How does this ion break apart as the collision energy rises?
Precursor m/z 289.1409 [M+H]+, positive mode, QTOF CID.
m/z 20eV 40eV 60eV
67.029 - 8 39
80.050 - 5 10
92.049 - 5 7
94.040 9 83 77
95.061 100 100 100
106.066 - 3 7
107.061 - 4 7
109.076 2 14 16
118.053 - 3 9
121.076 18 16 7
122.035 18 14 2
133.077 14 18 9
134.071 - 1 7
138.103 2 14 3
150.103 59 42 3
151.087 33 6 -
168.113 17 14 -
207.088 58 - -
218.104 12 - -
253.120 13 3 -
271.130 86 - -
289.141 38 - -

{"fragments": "271.130 C13H15N6O+; 253.120 C13H13N6+; 218.104 C10H12N5O+; 207.088 C9H11N4O2+; 168.113 C8H14N3O+; 151.087 C8H11N2O+; 150.103 C8H12N3+; 138.103 C7H12N3+", "formula": "C13H16N6O2", "smiles": "Cn1cc(C2OCCC2NC(=O)c2nccnc2N)cn1"}
